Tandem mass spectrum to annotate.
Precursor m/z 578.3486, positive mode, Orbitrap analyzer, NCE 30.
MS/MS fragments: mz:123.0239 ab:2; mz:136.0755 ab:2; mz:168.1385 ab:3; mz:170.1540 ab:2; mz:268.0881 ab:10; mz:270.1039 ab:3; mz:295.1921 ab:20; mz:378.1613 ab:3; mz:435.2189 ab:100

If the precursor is [M+H]+, then M = 578.3486 - 1.0073 = 577.3413 Da.
formula_candidates=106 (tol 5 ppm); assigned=C33H44FN5O3; error=-2.6 ppm; rdbe=14
Fragment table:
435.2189 C25H28FN4O2+, loss of C8H17NO
378.1613 C22H21FN3O2+, loss of C11H24N2O
295.1921 C18H23N4+, loss of C15H22FNO3
270.1039 C15H13FN3O+, loss of C18H32N2O2
268.0881 C15H11FN3O+, loss of C18H34N2O2
168.1385 C10H18NO+, loss of C23H27FN4O2
Observed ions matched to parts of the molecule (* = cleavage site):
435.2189 *Cc1ccc2nc(NC(=O)c3ccc(F)cc3)n(C3CCC(C(=O)NC(C)C)CC3)c2c1
378.1613 *Cc1ccc2nc(NC(=O)c3ccc(F)cc3)n(C3CCC(C(*)=O)CC3)c2c1
270.1039 *Cc1ccc2nc(NC(=O)c3ccc(F)cc3)n(*)c2c1
268.0881 *Cc1ccc2nc(NC(=O)c3ccc(F)cc3)n(*)c2c1
Can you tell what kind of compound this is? Benzene and substituted derivatives / Benzoic acids and derivatives
Compound: Belizatinib. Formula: C33H44FN5O3. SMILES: CC(C)NC(=O)C1CCC(n2c(NC(=O)c3ccc(F)cc3)nc3ccc(CN4CCC(C(C)(C)O)CC4)cc32)CC1.
